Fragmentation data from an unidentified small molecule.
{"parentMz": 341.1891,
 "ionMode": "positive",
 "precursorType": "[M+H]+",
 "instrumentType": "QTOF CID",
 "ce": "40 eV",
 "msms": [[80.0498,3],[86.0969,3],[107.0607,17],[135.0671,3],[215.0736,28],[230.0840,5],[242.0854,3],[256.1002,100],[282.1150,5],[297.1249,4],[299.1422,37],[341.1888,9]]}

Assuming [M+H]+, what neutral mass results? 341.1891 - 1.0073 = 340.1818 Da.
Formula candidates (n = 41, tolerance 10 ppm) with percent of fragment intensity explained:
C17H28N2O3S -0.7 ppm, 98%
C18H21FN6 +1.9 ppm, 100%
C11H29N6O2PS +2.3 ppm, 90%
C17H25FN2O4 +5.8 ppm, 99%
C13H24N8OS +7.2 ppm, 99%
Best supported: C18H21FN6, mass error +1.9 ppm, RDBE 11.
Fragment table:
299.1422 C15H16FN6+, loss of propene (C3H6)
282.1150 C15H13FN5+, loss of C3H9N
256.1002 C13H11FN5+, loss of C5H11N
230.0840 C11H9FN5+, loss of C7H13N
215.0736 C11H8FN4+, loss of C7H14N2
Each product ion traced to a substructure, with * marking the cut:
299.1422 *N1CCN(c2ccc3nnc(-c4ccccc4F)n3n2)CC1
282.1150 *CCN(CC*)c1ccc2nnc(-c3ccccc3F)n2n1
230.0840 *N(*)c1ccc2nnc(-c3ccccc3F)n2n1
215.0736 *c1ccc2nnc(-c3ccccc3F)n2n1
Everything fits CC(C)N1CCN(c2ccc3nnc(-c4ccccc4F)n3n2)CC1, a C18H21FN6 molecule.
Similar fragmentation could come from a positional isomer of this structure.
